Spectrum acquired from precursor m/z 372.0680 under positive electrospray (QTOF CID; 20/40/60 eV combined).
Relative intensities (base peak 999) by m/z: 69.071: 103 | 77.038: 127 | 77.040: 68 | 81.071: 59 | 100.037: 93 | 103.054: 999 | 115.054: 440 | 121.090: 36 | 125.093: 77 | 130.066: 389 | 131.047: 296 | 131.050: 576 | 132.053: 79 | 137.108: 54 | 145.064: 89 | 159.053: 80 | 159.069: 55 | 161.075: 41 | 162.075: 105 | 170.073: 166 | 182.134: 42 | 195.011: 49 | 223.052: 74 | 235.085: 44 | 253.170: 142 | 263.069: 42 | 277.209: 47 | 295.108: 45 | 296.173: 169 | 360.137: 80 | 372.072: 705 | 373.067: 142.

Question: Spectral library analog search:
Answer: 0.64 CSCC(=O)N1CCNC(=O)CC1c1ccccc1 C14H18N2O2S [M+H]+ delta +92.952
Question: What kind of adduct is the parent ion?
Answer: [M+Na]+
Question: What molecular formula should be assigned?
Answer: C17H16FNO4S
Question: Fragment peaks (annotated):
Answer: 145.064 C10H9O+, 131.047 C7H8NaO+, 115.054 C9H7+, 103.054 C8H7+, 77.038 C6H5+
Question: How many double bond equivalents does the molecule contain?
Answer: 10
Question: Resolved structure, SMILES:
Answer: CS(=O)(=O)c1ccc(NC(=O)C2COc3ccccc3C2)cc1F
Question: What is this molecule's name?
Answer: N-(3-fluoro-4-methanesulfonylphenyl)-3,4-dihydro-2H-1-benzopyran-3-carboxamide
